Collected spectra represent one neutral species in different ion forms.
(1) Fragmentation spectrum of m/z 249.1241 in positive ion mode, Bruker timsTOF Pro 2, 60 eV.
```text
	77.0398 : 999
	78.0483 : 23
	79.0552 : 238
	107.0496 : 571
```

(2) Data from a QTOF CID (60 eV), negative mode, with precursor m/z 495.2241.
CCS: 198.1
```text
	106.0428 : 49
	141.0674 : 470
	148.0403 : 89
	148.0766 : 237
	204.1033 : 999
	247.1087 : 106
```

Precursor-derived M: 248.1168 from 249.1241 as [M+H]+, 248.1157 from 495.2241 as [2M-H]-.
1. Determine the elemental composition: C13H16N2O3
2. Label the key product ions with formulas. from the [M+H]+ precursor, 107.0496 C7H7O+; 79.0552 C6H7+; 77.0398 C6H5+
3. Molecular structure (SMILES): CC1NC(=O)N(Cc2cccc(O)c2)C(=O)C1C
